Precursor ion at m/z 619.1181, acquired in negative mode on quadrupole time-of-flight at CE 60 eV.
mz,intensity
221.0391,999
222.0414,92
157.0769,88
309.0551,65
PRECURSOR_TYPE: [2M-H]-
From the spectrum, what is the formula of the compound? C13H14N2O5S
Which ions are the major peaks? 309.0551 C13H13N2O5S-; 221.0391 C10H9N2O2S-
Inferred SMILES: O=S(=O)(NCC(O)C(=O)O)c1ccc(C)c2ncccc12
Assigned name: (2S)-2-hydroxy-3-(8-methylquinoline-5-sulfonamido)propanoic acid
